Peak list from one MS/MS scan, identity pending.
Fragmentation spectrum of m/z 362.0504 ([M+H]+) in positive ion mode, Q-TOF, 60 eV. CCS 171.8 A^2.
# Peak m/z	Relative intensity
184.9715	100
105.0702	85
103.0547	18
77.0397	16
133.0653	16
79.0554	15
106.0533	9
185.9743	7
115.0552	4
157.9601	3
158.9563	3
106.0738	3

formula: C16H16BrN3O2
smiles: CC(NC(=O)C1COc2ccccc2C1)c1ncc(Br)cn1
name: N-[1-(5-bromopyrimidin-2-yl)ethyl]-3,4-dihydro-2H-1-benzopyran-3-carboxamide
